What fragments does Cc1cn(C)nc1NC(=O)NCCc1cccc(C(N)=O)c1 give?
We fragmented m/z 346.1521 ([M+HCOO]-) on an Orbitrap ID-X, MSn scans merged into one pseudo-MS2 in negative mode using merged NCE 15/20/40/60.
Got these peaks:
# mass/charge	Relative intensity	ion
44.9977	100
189.0668	8	C10H9N2O2-
41.9983	7	CNO-
300.1474	3	C15H18N5O2-
127.0512	3
